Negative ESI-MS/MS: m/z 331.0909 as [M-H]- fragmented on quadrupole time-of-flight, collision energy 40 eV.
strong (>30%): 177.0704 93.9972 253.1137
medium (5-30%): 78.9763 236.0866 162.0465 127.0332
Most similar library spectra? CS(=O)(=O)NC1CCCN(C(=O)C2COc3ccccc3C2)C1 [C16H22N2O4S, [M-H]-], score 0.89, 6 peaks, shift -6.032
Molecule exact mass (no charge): 332.0977
Which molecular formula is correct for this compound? C12H20N4O3S2
Compute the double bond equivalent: 5
Key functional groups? amide, sulfonamide, piperidine
Annotation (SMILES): CNc1snc(C)c1C(=O)N1CCCC(NS(C)(=O)=O)C1
